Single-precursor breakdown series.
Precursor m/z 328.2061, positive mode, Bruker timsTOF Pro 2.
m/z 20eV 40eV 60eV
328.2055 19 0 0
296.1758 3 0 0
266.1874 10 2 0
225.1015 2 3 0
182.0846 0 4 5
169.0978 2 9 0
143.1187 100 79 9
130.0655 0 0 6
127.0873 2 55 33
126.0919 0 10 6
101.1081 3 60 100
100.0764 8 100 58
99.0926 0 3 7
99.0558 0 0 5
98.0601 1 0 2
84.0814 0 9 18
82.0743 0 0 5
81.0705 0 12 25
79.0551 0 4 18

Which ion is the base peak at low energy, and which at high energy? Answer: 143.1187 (C7H15N2O+) and 101.1081 (C5H13N2+), respectively.
Adduct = [M+H]+
Fragments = 143.1187 C7H15N2O+, 127.0873 C6H11N2O+, 101.1081 C5H13N2+, 100.0764 C5H10NO+, 84.0814 C5H10N+, 81.0705 C6H9+, 79.0551 C6H7+
Formula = C16H29N3O2S
Smiles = CCSC1CCCC(NC(=O)N2CCCN(C(C)=O)CC2)C1
Name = 4-acetyl-N-[3-(ethylsulfanyl)cyclohexyl]-1,4-diazepane-1-carboxamide
